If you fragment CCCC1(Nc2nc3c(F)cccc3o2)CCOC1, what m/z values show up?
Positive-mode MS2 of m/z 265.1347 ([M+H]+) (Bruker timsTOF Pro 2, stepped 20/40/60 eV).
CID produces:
strong (>30%): 153.047
medium (5-30%): 265.136 113.097 83.030 106.030
weak (<5%): 111.025 98.041
